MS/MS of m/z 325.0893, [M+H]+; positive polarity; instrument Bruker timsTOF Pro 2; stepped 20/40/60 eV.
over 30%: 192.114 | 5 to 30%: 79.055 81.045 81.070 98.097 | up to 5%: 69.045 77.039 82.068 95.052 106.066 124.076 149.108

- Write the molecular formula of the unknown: C14H17ClN4OS
- What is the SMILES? O=C(Nc1ccsc1Cl)N1CCC(Cn2cccn2)CC1
